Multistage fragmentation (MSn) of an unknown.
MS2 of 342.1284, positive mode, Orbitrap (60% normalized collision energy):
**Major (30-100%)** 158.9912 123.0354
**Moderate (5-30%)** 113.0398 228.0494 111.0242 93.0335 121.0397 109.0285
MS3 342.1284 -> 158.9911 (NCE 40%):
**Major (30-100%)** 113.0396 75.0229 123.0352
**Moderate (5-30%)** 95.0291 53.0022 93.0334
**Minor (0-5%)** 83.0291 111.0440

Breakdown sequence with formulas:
C15H21FN3O3S+ -(C9H17N3O)-> C6H4FO2S+
ADDUCT	[M+H]+
FORMULA	C15H20FN3O3S
SMILES	O=C(C1CCCN1S(=O)(=O)c1ccccc1F)N1CCNCC1
